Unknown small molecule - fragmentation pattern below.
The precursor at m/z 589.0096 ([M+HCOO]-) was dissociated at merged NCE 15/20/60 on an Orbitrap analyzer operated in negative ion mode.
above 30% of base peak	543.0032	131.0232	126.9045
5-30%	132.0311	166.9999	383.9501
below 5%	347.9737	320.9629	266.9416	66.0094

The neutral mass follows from [M+HCOO]- as 589.0096 - 44.9982 = 544.0114 Da.
The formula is C18H18ClIN6O4 (-1.6 ppm, RDBE 12).
Going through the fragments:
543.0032 C18H17ClIN6O4-, loss of formic acid from the adduct (CH2O2)
132.0311 C5H2N5-, loss of C14H17ClINO6
131.0232 C5HN5-, loss of C14H18ClINO6
126.9045 I-, loss of C19H19ClN6O6; iodide
Which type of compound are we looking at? Nucleosides, nucleotides, and analogues / Purine nucleosides
Top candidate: 2-Cl-IB-Meca, C18H18ClIN6O4, SMILES CNC(=O)C1OC(n2cnc3c(NCc4cccc(I)c4)nc(Cl)nc32)C(O)C1O
